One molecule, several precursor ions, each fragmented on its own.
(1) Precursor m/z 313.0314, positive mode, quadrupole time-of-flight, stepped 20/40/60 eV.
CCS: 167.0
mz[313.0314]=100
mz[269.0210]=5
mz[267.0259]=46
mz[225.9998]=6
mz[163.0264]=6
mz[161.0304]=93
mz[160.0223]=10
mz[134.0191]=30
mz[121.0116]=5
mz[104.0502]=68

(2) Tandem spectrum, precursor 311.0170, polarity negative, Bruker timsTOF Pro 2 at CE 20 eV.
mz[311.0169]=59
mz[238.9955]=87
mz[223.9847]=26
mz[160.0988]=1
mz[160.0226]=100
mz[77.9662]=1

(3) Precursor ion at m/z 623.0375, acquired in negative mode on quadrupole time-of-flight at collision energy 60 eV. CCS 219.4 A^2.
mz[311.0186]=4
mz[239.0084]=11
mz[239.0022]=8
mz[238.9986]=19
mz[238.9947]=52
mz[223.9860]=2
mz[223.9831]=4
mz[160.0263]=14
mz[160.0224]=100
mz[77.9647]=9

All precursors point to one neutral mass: 312.0241 from 313.0314 as [M+H]+, 312.0243 from 311.0170 as [M-H]-, 312.0224 from 623.0375 as [2M-H]-.
Formula: C12H12N2O4S2
Fragments: from the [2M-H]- precursor, 160.0224 C9H6NS-; 77.9647 NO2S-
Smiles: c1ccccc1-c1nc(S(=O)(=O)NC(C)C(=O)O)cs1
Name: (2R)-2-(2-phenyl-1,3-thiazole-4-sulfonamido)propanoic acid
